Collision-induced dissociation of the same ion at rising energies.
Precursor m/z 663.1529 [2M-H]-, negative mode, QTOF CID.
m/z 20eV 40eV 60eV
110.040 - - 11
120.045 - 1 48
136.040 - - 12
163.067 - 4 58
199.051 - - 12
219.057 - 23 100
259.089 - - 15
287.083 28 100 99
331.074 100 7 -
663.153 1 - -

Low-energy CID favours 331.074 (C16H12FN2O5-), whereas high-energy CID favours 219.057 (C11H8FN2O2-).
Formula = C16H13FN2O5
Smiles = O=C(O)c1ccc(C(=O)NC2CCN(c3ccccc3F)C2=O)o1
Name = 5-{[1-(2-fluorophenyl)-2-oxopyrrolidin-3-yl]carbamoyl}furan-2-carboxylic acid
